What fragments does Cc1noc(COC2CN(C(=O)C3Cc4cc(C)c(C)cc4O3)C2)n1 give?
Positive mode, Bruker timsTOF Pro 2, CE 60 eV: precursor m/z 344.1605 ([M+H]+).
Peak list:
91.0545 32 C7H7+
97.0399 7 C4H5N2O+
103.0546 6 C8H7+
104.0623 7 C8H8+
115.0546 5 C9H7+
117.0700 12 C9H9+
119.0859 100 C9H11+
147.0812 16 C10H11O+
